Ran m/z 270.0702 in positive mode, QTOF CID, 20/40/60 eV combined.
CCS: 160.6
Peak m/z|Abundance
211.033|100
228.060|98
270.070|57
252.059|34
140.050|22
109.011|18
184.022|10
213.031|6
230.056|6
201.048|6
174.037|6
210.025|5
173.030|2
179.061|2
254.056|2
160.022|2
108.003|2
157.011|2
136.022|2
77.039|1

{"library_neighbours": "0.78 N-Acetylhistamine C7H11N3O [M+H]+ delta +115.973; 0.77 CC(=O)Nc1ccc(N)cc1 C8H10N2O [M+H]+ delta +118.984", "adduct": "[M+H]+", "candidate_formulas": "C6H13ClFN7S (+1.3 ppm), C14H11N3OS (+2.4 ppm), C6H10ClF2N7O (+9.6 ppm); 29 CHNOPSFCl formulas within 10 ppm", "formula": "C14H11N3OS", "precursor_ion": "C14H12N3OS+", "smiles": "CC(=O)Nc1ccc(-c2nc3ccccc3s2)cn1"}
